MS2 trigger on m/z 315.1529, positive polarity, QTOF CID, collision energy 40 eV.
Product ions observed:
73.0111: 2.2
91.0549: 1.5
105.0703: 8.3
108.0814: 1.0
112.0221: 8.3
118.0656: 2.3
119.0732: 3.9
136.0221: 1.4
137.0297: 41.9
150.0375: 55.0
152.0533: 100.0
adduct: [M+H]+
formula: C18H22N2OS
rdbe: 9
smiles: Cc1cnc(C(NC(=O)CC(C)c2ccccc2)C2CC2)s1
